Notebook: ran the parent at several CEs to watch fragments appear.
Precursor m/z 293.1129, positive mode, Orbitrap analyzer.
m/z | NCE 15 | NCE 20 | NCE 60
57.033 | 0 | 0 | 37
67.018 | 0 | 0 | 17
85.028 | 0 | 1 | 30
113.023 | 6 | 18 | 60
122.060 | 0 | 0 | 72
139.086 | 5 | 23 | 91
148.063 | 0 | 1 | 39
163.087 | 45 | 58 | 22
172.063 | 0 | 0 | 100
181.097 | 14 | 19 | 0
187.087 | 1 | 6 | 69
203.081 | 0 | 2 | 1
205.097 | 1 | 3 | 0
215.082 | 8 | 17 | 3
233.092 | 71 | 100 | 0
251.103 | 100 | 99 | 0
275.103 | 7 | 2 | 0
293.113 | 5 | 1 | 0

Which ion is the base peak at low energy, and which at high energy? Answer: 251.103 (C12H15N2O4+) and 172.063 (C10H8N2O+), respectively.
Q: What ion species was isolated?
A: [M+H]+
Q: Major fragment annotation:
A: 251.103 C12H15N2O4+, 233.092 C12H13N2O3+, 215.082 C12H11N2O2+, 187.087 C11H11N2O+, 181.097 C9H13N2O2+, 172.063 C10H8N2O+, 163.087 C9H11N2O+, 148.063 C8H8N2O+
Q: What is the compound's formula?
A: C14H16N2O5
Q: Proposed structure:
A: COc1ccc(NC(C)=O)c(NC(=O)C2CC2C(=O)O)c1
